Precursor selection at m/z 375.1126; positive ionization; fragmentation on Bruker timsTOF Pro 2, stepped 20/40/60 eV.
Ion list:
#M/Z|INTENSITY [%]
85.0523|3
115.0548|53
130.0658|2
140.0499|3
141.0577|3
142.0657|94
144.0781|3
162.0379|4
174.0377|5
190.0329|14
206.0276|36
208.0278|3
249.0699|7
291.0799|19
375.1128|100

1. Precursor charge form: [M+H]+
2. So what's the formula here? C17H18N4O4S
3. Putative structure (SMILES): Cc1cnc2c(S(=O)(=O)N3CCOC(c4nnc(C)o4)C3)cccc2c1
4. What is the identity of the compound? 3-methyl-8-{[2-(5-methyl-1,3,4-oxadiazol-2-yl)morpholin-4-yl]sulfonyl}quinoline
